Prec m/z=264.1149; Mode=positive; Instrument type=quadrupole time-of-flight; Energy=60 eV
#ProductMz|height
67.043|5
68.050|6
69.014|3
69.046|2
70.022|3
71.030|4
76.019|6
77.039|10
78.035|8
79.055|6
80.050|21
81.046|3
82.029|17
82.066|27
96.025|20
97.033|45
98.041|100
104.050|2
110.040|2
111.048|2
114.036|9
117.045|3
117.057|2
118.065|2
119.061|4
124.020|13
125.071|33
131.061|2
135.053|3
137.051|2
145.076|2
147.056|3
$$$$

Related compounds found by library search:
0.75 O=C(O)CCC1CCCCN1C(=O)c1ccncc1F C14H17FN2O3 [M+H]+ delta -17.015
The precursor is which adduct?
[M+H]+
Formula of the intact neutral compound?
C13H14FN3O2
Product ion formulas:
125.071 C6H9N2O+; 124.020 C6H3FNO+; 98.041 C5H5FN+; 97.033 C5H4FN+; 96.025 C5H3FN+; 82.066 C5H8N+; 68.050 C4H6N+; 67.043 C4H5N+
Propose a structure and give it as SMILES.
O=C1CC2CCC(CN1)N2C(=O)c1ccncc1F
